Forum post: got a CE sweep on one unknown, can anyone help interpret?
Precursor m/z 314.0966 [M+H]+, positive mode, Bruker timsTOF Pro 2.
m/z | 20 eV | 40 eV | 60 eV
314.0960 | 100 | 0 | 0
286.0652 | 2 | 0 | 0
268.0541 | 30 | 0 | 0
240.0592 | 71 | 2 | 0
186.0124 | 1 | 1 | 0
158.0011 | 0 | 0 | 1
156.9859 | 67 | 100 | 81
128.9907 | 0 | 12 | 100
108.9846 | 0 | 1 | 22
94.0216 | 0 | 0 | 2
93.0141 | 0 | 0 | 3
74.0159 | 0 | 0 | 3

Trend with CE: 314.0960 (C15H18ClFNO3+) dominant early, 128.9907 (C6H3ClF+) dominant late.
Formula: C15H17ClFNO3
Name: ethyl 1-(5-chloro-2-fluorobenzoyl)piperidine-4-carboxylate
Smiles: C1CC(C(=O)OCC)CCN1C(=O)c1cc(Cl)ccc1F
